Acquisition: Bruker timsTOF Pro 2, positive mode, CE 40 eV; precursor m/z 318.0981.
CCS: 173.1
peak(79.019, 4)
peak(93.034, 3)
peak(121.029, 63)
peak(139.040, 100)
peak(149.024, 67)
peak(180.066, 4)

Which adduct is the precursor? [M+H]+. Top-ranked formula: C16H15NO6. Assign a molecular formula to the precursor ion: C16H16NO6+. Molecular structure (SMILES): Cc1oc(CN(C)C(=O)c2cccc3c2OCO3)cc1C(=O)O.
